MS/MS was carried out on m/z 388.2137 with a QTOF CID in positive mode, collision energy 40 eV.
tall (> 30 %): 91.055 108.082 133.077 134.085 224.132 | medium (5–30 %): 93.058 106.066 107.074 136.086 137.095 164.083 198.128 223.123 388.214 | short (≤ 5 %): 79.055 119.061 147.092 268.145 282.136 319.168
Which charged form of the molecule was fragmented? [M+H]+
Anyone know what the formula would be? C23H25N5O
Assigned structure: c1ccc2c(c1)N(C(=O)C1CCc3nnn(C)c3C1)CCN2Cc1ccccc1
